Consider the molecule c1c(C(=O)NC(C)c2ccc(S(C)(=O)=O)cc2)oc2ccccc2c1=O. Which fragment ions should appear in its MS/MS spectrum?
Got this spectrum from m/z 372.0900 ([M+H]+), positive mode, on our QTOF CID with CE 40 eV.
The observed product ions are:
Peak m/z  int
190.0505  678
183.0481  178
173.0249  31
162.0555  38
147.0446  333
145.0284  27
121.0652  999
121.0288  42
104.0622  82
103.0547  57
93.0704  60
91.0547  63
77.0390  37
CCS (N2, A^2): 175.6
